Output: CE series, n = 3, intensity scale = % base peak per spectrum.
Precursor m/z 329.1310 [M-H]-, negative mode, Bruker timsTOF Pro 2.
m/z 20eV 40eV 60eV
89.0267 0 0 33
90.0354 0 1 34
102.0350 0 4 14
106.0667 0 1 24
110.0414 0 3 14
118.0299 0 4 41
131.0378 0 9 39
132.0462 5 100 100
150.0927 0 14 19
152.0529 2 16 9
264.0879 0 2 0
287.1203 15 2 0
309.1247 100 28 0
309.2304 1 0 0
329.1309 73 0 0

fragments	309.1247 C18H17N2O3-; 287.1203 C16H16FN2O2-; 152.0529 C8H7FNO-; 150.0927 C9H12NO-; 131.0378 C8H5NO-; 118.0299 C7H4NO-; 110.0414 C6H5FN-; 106.0667 C7H8N-
formula	C18H19FN2O3
smiles	O=C(C)Nc1cc(C(=O)Nc2cccc(COCC)c2)ccc1F
